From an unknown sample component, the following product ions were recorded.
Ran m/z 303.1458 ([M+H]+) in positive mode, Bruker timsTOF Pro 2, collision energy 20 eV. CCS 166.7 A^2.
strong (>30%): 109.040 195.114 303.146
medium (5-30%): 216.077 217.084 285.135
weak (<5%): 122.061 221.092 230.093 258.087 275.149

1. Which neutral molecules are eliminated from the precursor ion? H2O (water) to 285.135
2. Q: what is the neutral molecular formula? C15H18N4O3
3. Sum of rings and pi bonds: 9
4. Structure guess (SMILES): Cc1nc(C(=O)Nc2ccc(OCC(=O)N(C)C)cc2)c[nH]1
